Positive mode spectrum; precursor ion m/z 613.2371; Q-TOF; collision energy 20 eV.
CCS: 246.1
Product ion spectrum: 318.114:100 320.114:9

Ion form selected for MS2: [2M+Na]+. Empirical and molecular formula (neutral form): C15H21NO3S. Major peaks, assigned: 318.114 C15H21NNaO3S+. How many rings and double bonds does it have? 6.
